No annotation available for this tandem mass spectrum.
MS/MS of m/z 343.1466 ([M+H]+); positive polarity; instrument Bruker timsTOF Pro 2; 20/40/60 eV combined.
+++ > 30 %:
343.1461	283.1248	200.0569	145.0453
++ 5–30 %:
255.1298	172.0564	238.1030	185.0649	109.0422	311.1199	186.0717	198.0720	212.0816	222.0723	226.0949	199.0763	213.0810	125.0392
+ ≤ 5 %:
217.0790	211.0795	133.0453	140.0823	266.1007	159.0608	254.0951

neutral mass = 342.1380
fragments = 283.1248 C17H16FN2O+, 200.0569 C11H8N2O2+, 145.0453 C10H6F+
formula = C19H19FN2O3
smiles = COC(=O)c1cc(C(=O)NC2CCCC2c2ccc(F)cc2)ccn1
